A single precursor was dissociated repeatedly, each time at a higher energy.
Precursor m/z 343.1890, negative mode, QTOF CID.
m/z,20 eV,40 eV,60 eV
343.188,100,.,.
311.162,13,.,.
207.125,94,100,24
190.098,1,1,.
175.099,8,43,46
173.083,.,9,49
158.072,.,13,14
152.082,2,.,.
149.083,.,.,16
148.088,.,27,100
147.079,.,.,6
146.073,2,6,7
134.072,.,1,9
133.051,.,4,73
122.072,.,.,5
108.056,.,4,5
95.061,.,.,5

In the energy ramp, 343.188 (C17H23N6O2-) starts as the base peak and 148.088 (C8H10N3-) ends as it.
{"adduct": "[M-H]-", "fragments": "311.162 C16H19N6O-, 207.125 C10H15N4O-, 175.099 C9H11N4-, 173.083 C9H9N4-, 158.072 C9H8N3-, 149.083 C7H9N4-, 148.088 C8H10N3-, 133.051 C6H5N4-", "formula": "C17H24N6O2", "smiles": "COC1CC(c2nc(C3CC3)n[nH]2)N(C(=O)Cn2nc(C)cc2C)C1"}
